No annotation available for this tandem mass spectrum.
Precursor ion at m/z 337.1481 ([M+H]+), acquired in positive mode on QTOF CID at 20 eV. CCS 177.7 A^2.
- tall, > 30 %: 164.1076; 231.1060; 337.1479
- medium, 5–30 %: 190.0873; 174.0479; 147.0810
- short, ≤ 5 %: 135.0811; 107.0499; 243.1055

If [M+H]+ is correct, the neutral compound is 337.1481 - 1.0073 = 336.1408 Da.
Elemental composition C16H18F2N4O2 (+3.1 ppm, RDBE 9), picked from 52 formulas within 10 ppm.
Candidate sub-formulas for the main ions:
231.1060 C9H13F2N4O+, loss of C7H6O
190.0873 C11H12NO2+, loss of C5H7F2N3
174.0479 C6H6F2N3O+, loss of C10H13NO
147.0810 C10H11O+, loss of C6H8F2N4O
Cleaved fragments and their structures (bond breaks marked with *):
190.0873 *C(=O)N1Cc2ccccc2OCC1C
174.0479 *C(=O)Nc1cnn(CC(F)F)c1
147.0810 *Cc1ccccc1OCC(*)C
Conclusion: N-[1-(2,2-difluoroethyl)-1H-pyrazol-4-yl]-3-methyl-2,3,4,5-tetrahydro-1,4-benzoxazepine-4-carboxamide, C16H18F2N4O2, CC1COc2ccccc2CN1C(=O)Nc1cnn(CC(F)F)c1.
